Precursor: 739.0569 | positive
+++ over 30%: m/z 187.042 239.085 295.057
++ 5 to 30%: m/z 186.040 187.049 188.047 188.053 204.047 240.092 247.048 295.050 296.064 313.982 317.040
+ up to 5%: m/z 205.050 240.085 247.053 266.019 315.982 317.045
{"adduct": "[2M+Na]+", "neutral_mass": "358.0325", "formula": "C13H15ClN4O2S2", "smiles": "CN(C)S(=O)(=O)c1ccc2c(c1)CCN2Cc1nnsc1Cl", "instrument": "Bruker timsTOF Pro 2", "collision_energy": "60 eV", "ccs": "256.6"}
